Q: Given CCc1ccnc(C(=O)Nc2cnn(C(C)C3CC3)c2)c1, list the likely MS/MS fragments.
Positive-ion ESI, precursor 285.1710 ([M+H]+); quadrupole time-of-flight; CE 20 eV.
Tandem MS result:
69.070 : 0.03;
106.066 : 0.08;
134.060 : 0.08;
199.098 : 0.22;
217.109 : 1.00;
267.161 : 0.32;
285.171 : 0.35
